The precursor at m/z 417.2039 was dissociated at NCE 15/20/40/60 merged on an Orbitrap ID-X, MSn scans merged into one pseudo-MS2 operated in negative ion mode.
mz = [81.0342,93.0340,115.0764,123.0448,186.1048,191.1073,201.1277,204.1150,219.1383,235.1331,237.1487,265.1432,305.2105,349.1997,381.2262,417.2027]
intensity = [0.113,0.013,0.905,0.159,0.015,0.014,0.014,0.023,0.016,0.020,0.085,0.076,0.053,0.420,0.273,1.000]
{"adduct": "[M+Cl]-", "candidate_formulas": "C22H35FO2S (+0.8 ppm), C21H34O6 (-2.7 ppm), C17H30F4N4O (-2.8 ppm), C19H34ClF3N2 (-4.6 ppm); 21 CHNOPSFCl formulas within 5 ppm", "formula": "C21H34O6", "fragments": "381.2262 C21H33O6-, 349.1997 C20H29O5-, 123.0448 C7H7O2-, 115.0764 C6H11O2-, 81.0342 C5H5O-", "smiles": "CCCCCC(=O)OC1C=C2COC(O)C2(O)C2(C)C(O)CCC(C)(C)C12"}
